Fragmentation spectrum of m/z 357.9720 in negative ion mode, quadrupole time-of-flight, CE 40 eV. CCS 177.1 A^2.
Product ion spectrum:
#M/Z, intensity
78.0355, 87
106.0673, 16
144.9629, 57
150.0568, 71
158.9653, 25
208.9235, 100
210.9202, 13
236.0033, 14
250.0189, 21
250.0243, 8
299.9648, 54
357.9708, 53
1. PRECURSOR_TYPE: [M-H]-
2. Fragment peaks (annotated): 299.9648 C12H8Cl2NO2S-, 208.9235 C6H3Cl2O2S-, 150.0568 C8H8NO2-, 144.9629 C6H3Cl2-, 106.0673 C7H8N-
3. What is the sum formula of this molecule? C14H11Cl2NO4S
4. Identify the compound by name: 2-[4-(3,4-dichlorobenzenesulfonamido)phenyl]acetic acid
5. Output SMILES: Clc1ccc(S(=O)(=O)Nc2ccc(CC(=O)O)cc2)cc1Cl
